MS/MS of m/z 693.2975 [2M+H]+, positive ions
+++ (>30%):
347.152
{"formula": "C17H19FN4O3", "fragments": "347.152 C17H20FN4O3+", "instrument": "Bruker timsTOF Pro 2", "collision_energy": "20 eV", "ccs": "273.0"}
